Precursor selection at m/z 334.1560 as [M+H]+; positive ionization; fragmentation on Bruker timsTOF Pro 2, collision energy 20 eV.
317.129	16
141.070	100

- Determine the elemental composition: C20H19N3O2
- What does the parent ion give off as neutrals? H3N (ammonia) to 317.129
- SMILES: NC(=O)c1cccc(CNC(=O)NCc2ccc3ccccc3c2)c1
